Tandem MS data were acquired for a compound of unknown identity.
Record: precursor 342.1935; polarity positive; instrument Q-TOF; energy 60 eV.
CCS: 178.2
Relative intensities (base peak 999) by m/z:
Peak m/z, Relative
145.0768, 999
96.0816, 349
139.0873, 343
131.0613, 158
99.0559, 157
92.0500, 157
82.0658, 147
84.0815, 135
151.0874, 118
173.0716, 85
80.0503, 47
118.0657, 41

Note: [M+H]+ assumed; M = 342.1935 - 1.0073 = 341.1862 Da.
Candidates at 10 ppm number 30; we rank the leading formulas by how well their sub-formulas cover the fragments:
C18H23N5O2 +3.1 ppm, 98%
C16H28N3O3P -1.8 ppm, 97%
C15H24FN5O3 -0.3 ppm, 95%
C15H27N5O2S -6.8 ppm, 95%
C23H23N3 -8.7 ppm, 73%
Rather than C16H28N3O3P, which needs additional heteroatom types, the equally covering C18H23N5O2 is selected (+3.1 ppm, RDBE 10).
Sub-formulas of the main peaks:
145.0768 C9H9N2+, loss of C9H15N3O2
139.0873 C7H11N2O+, loss of C11H13N3O
131.0613 C8H7N2+, loss of C10H17N3O2
99.0559 C4H7N2O+, loss of C14H17N3O
96.0816 C6H10N+, loss of C12H14N4O2
92.0500 C6H6N+, loss of C12H18N4O2
82.0658 C5H8N+, loss of C13H16N4O2
Cleaved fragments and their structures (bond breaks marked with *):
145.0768 *Cn1c(C)nc2ccccc21
131.0613 *n1c(C)nc2ccccc21
99.0559 *C(*)N1CCNC1=O
82.0658 *C1CCCN(*)C1
Output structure Cc1nc2ccccc2n1CC(=O)N1CCCC(N2CCNC2=O)C1, formula C18H23N5O2.
